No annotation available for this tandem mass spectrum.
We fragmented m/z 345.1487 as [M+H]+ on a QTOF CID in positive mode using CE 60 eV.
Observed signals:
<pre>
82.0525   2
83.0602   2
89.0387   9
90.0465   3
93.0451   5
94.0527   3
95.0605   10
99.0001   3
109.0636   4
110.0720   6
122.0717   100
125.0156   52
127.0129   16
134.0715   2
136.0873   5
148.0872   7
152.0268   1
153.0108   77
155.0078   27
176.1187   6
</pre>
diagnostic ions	125.0156 = chlorobenzyl
formula	C18H21ClN4O
rdbe	10
smiles	Cc1cc(N2CCC(NC(=O)c3cccc(C)c3Cl)CC2)ncn1
